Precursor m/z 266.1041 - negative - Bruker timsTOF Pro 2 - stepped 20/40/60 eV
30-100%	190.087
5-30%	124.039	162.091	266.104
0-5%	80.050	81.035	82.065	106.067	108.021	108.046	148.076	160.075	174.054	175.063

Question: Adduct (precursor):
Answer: [M-H]-
Question: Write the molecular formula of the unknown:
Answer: C13H17NO5
Question: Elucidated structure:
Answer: COCC1(C(=O)O)CCCN1C(=O)c1occc1C
